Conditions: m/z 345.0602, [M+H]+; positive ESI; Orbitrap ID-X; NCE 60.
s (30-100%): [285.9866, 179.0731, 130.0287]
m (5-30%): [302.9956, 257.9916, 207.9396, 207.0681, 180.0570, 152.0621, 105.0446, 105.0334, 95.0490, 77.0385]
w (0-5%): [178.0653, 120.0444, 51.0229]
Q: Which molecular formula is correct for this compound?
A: C17H17BrN2O
Q: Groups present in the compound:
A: lactam, aniline nitrogen, benzene ring, aryl bromide
Q: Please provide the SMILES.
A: CCCN1C(=O)c2ccccc2NC1c1ccc(Br)cc1
